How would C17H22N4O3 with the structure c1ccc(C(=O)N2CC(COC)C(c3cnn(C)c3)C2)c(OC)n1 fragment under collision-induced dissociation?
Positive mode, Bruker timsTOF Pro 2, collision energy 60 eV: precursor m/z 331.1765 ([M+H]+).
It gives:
{"mz": [78.034, 80.050, 93.021, 95.061, 106.029, 108.045, 136.040],
 "intensity": [88, 27, 3, 3, 21, 27, 100]}
Ion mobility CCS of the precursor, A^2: 180.0
